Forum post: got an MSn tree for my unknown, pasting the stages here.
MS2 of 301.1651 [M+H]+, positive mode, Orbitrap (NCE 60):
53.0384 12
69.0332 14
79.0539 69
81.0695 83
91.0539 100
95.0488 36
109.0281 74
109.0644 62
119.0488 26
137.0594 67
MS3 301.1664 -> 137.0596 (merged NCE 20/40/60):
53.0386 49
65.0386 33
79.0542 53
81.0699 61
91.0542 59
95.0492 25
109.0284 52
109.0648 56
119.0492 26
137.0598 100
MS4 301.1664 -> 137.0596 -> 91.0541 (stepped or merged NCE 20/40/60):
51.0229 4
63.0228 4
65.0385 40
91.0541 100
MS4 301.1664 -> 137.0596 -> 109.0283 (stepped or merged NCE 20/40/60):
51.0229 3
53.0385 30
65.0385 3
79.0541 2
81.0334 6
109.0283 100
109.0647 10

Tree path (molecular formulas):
C16H21N4O2+ -(C8H12N4)-> C8H9O2+ -(CH2O2)-> C7H7+
C16H21N4O2+ -(C8H12N4)-> C8H9O2+ -(C2H4)-> C6H5O2+
Write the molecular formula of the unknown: C16H20N4O2
Any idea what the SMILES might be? CC(C)c1ccoc1C(=O)N1CCN(c2cccnn2)CC1
